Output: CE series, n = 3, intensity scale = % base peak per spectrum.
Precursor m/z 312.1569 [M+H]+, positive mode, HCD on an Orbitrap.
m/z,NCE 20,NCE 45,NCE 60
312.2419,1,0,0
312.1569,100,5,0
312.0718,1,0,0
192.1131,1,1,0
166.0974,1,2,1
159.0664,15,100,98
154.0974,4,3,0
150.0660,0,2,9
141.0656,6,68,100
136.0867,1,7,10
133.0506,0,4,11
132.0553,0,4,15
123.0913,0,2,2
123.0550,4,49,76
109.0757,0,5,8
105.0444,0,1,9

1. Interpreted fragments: 159.0664 C8H7N4+, 133.0506 C6H5N4+, 132.0553 C7H6N3+, 123.0550 C6H7N2O+
2. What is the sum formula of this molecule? C15H17N7O
3. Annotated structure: Cc1cc(C(=O)N(C)C2CN(c3nccnc3C#N)C2)nn1C
